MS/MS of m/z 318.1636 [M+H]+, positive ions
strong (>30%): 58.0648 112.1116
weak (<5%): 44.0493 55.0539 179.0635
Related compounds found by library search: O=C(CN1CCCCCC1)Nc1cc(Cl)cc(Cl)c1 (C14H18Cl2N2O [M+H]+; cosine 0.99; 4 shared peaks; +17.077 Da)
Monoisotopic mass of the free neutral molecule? 317.1562
Write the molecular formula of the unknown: C17H23N3OS
Elemental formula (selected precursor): C17H24N3OS+
Degree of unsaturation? 8
Annotation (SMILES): Cc1cc(C)c2nc(NC(=O)CN3CCCCCC3)sc2c1
MS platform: Orbitrap ID-X
Which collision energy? 60% (normalized)
